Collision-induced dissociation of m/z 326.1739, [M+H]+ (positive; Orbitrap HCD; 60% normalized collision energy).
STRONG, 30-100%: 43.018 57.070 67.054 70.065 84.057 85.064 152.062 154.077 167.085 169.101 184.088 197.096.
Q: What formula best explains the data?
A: C20H23NO3
Q: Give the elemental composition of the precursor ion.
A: C20H24NO3+
Q: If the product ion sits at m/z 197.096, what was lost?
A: C6H11NO2
Q: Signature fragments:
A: 57.070 = butyl cation
Q: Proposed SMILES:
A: Cc1ccc(-c2ccc(OCC(=O)NCC3CCCO3)cc2)cc1
